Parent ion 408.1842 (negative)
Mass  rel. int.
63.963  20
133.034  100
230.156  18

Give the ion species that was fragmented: [M+HCOO]-. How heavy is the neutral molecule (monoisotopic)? 363.1868. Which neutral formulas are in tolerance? C20H29NO3S (-2.3 ppm), C14H27FN5O3P (+6.7 ppm), C17H26N5O2P (+9.9 ppm); 44 CHNOPSFCl formulas within 10 ppm. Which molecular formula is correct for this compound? C20H29NO3S. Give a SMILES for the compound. O=C(CCS(=O)(=O)C1CCCC1)NC1CCC(c2ccccc2)CC1. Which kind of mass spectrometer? Bruker timsTOF Pro 2. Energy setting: 60 eV. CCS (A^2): 207.2.
